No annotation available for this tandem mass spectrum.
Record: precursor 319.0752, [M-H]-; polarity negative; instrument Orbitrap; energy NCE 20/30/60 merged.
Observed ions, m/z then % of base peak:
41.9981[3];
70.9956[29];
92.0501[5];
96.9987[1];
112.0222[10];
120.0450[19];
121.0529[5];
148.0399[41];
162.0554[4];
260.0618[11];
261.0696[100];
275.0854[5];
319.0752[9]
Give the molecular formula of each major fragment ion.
275.0854 C14H15N2O2S-; 261.0696 C13H13N2O2S-; 260.0618 C13H12N2O2S-; 148.0399 C8H6NO2-; 121.0529 C7H7NO-; 120.0450 C7H6NO-; 112.0222 C5H6NS-; 92.0501 C6H6N-
Which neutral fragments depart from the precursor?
CO2 (carbon dioxide) to 275.0854
Are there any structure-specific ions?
41.9981 = cyanate
Molecular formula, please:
C15H16N2O4S
What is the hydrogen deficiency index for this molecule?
9
Which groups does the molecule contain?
carboxylic acid, amide, benzene ring, thiazole
Structure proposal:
Cc1nc(C)c(C(=O)Nc2ccc(OCC(=O)O)cc2C)s1
